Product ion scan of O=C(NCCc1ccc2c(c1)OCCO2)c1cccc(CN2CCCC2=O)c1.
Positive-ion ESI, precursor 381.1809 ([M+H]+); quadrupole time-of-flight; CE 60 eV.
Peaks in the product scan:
mz: 91.054, int: 0.76
mz: 98.060, int: 0.14
mz: 107.049, int: 0.08
mz: 119.049, int: 1.00
mz: 162.069, int: 0.07
mz: 163.076, int: 0.18
mz: 174.091, int: 0.07
mz: 202.086, int: 0.06
Ion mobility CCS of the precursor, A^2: 189.7
